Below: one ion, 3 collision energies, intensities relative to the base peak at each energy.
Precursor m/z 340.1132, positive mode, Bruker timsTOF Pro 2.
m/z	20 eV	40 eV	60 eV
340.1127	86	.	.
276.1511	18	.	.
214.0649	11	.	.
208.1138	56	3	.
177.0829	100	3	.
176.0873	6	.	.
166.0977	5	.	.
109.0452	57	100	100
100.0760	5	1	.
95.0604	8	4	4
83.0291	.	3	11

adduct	[M+H]+
formula	C15H18FN3O3S
smiles	COC1CC(c2ncc[nH]2)N(S(=O)(=O)Cc2ccc(F)cc2)C1
